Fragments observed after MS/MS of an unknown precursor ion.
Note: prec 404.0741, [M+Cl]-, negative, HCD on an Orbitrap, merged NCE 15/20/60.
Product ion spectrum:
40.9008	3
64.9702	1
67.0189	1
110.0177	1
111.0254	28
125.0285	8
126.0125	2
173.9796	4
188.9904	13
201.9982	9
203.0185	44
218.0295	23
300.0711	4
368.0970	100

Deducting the [M+Cl]- adduct from the precursor gives 404.0741 - 34.9694 = 369.1047 Da.
For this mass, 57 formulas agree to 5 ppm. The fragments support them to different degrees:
C17H20FNO5S +0.2 ppm, 99%
C15H14F3N5O3 -0.5 ppm, 98%
C12H21ClFN5O3S +2.5 ppm, 99%
C18H13F2N5O2 +2.6 ppm, 98%
C11H21FN5O4PS +3.0 ppm, 99%
Result: C17H20FNO5S (+0.2 ppm, RDBE 8). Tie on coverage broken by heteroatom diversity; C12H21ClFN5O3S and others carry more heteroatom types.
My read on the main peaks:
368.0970 C17H19FNO5S-, loss of hydrogen chloride (ClH)
218.0295 C8H9FNO3S-, loss of C9H11ClO2
203.0185 C8H8FO3S-, loss of C9H12ClNO2
201.9982 C7H5FNO3S-, loss of C10H15ClO2
111.0254 C6H4FO-, loss of C11H16ClNO4S
These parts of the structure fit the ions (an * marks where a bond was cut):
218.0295 *NS(=O)(=O)c1ccc(OCC)c(F)c1
203.0185 *S(=O)(=O)c1ccc(OCC)c(F)c1
111.0254 *Oc1ccc(*)cc1F
Match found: C17H20FNO5S / N(CC(O)(c1ccco1)C1CC1)S(=O)(=O)c1ccc(OCC)c(F)c1
